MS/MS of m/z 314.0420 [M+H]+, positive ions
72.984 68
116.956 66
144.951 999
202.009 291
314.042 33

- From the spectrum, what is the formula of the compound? C14H13ClFNO2S
- Annotate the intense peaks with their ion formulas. 144.951 C5H2ClOS+, 116.956 C4H2ClS+
- What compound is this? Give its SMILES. Fc1cccc(OCC(C)NC(=O)c2ccc(Cl)s2)c1
- MS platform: Bruker timsTOF Pro 2
- Collision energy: 20/40/60 eV combined
- CCS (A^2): 170.4
